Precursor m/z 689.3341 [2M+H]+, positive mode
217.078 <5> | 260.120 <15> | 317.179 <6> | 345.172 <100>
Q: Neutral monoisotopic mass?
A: 344.1649
Q: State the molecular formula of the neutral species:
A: C18H21FN4O2
Q: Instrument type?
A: Bruker timsTOF Pro 2
Q: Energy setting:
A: 20/40/60 eV combined
Q: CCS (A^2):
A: 261.5
